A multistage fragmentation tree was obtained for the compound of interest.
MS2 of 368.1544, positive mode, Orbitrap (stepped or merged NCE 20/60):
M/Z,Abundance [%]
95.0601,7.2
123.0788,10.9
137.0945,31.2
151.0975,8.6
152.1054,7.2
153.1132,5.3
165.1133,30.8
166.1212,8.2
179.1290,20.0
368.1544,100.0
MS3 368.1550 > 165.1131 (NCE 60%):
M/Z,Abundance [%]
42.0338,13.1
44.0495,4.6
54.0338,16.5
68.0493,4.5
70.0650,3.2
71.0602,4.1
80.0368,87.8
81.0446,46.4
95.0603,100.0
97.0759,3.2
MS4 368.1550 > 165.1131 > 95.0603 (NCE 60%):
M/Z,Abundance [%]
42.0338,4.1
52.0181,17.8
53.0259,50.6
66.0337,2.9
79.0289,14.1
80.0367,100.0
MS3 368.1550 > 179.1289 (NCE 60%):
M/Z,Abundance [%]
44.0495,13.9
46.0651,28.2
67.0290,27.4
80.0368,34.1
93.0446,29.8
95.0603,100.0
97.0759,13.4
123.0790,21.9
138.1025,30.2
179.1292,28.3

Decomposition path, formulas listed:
C16H23FN5O2S+ -(C8H10FNO2S)-> C8H13N4+ -(C3H6N2)-> C5H7N2+
C16H23FN5O2S+ -(C7H8FNO2S)-> C9H15N4+
{"adduct": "[M+H]+", "formula": "C16H22FN5O2S", "smiles": "Cc1nc(NCCNS(=O)(=O)c2cc(F)ccc2C)cc(N(C)C)n1"}
